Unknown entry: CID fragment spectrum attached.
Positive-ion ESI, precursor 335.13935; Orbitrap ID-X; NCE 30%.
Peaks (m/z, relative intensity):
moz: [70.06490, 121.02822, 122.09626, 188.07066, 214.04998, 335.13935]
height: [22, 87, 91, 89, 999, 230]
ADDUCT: [M+H]+
FORMULA: C20H18N2O3
GROUPS: amide; benzene ring; furan
SMILES: c1(NC(=O)c2ccc(NC(=O)c3ccco3)cc2)cc(C)cc(C)c1
